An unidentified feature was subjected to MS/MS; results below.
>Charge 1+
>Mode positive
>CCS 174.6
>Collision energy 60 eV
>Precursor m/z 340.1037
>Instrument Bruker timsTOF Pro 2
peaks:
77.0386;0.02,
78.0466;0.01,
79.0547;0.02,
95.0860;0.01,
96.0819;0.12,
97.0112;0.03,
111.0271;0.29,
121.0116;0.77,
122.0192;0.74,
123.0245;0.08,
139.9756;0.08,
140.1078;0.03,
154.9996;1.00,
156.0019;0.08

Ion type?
[M+H]+
Elemental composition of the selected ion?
C16H22NO3S2+
Product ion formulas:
154.9996 C7H7S2+, 122.0192 C7H6S+, 121.0116 C7H5S+, 111.0271 C6H7S+, 96.0819 C6H10N+
Single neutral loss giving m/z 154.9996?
C9H15NO3
Molecular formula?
C16H21NO3S2
What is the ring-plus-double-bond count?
7
Which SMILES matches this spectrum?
C(CC1CCCN(C(=O)C2SCCc3sccc32)C1)C(=O)O
